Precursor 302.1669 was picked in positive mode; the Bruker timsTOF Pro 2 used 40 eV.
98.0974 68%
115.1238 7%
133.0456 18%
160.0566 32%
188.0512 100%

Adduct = [M+H]+
Formula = C17H20FN3O
Fragments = 188.0512 C11H7FNO+, 160.0566 C10H7FN+, 115.1238 C6H15N2+, 98.0974 C6H12N+
Smiles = NCC1CCN(C(=O)c2c[nH]cc2-c2ccc(F)cc2)CC1
